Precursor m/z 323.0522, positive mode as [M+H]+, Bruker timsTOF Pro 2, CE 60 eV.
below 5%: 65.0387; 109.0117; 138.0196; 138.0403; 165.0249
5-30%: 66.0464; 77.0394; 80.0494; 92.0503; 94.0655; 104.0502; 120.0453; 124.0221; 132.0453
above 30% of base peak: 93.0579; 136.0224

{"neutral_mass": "322.0446", "precursor_ion": "C14H15N2O3S2+", "fragments": "165.0249 C8H7NOS+; 136.0224 C7H6NS+; 124.0221 C6H6NS+; 94.0655 C6H8N+; 93.0579 C6H7N+; 92.0503 C6H6N+; 77.0394 C6H5+", "diagnostic_ions": "77.0394 = phenyl", "formula": "C14H14N2O3S2", "rdbe": "9", "groups": "amide, aniline nitrogen, sulfonamide, thioether, benzene ring", "smiles": "c1(NS(=O)(=O)c2ccccc2)ccccc1SCC(N)=O"}
